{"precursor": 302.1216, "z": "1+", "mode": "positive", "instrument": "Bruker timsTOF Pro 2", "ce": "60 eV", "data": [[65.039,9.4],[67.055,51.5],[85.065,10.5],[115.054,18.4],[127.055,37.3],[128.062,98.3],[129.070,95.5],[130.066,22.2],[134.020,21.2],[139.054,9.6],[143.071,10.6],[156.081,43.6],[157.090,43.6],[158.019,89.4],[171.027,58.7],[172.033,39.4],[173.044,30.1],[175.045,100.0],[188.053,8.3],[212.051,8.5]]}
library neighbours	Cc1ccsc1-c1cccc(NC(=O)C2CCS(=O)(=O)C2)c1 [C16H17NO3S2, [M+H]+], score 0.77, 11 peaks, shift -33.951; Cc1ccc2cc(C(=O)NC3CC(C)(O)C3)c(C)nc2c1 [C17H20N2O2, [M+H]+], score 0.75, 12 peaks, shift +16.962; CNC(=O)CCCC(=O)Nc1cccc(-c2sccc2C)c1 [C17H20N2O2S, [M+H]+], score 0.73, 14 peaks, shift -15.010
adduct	[M+H]+
candidate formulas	C8H21FN5O2PS (+1.9 ppm), C17H19NO2S (+2.2 ppm), C8H20ClN5O5 (-3.2 ppm), C10H16FN7OS (+7.4 ppm), C8H18F2N5O3P (+9.3 ppm); 36 CHNOPSFCl formulas within 10 ppm
formula	C17H19NO2S
fragments	175.045 C10H9NS+; 171.027 C11H7S+; 158.019 C10H6S+; 157.090 C11H11N+; 67.055 C5H7+
name	N-[3-(3-methylthiophen-2-yl)phenyl]oxane-4-carboxamide
smiles	O=C(Nc1cccc(-c2sccc2C)c1)C1CCOCC1
